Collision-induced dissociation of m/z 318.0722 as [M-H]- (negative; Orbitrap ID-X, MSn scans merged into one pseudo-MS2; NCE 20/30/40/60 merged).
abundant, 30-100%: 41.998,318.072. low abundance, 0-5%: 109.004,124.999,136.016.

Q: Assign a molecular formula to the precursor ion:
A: C14H12N3O6-
Q: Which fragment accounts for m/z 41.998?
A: CNO-
Q: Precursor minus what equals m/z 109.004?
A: C10H11NO4
Q: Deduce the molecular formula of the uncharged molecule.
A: C14H13N3O6
Q: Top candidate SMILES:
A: COc1ccc(C=Cc2[nH]c(=O)[nH]c(=O)c2[N+](=O)[O-])cc1OC
Q: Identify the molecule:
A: S.pombe lumazine synthase-IN-1
